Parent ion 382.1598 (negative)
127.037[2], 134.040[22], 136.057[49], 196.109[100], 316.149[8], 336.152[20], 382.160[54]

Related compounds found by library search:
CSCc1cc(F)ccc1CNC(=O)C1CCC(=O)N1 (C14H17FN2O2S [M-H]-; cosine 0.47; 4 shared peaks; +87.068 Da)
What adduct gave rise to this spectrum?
[M+HCOO]-
Candidate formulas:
C20H23N3S (+1.0 ppm), C16H26ClF2NO2 (-1.2 ppm), C19H25ClFNO (+2.2 ppm), C17H21F2N3O2 (+4.2 ppm), C14H25F2N3O2S (-5.8 ppm); 37 CHNOPSFCl formulas within 10 ppm
Formula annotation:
C17H21F2N3O2
What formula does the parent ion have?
C18H22F2N3O4-
Putative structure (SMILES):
O=C(NCCc1ccc(F)cc1F)NCC1CC(=O)N(C2CC2)C1
Which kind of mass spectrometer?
Bruker timsTOF Pro 2
CE:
20/40/60 eV combined
Collision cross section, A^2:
188.5
